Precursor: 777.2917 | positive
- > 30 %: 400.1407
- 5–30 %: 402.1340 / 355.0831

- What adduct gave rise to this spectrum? [2M+Na]+
- Formula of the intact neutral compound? C19H24ClN3O3
- Which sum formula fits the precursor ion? C38H48Cl2N6NaO6+
- Which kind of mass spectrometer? Bruker timsTOF Pro 2
- Energy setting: 40 eV
- Collision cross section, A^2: 281.3
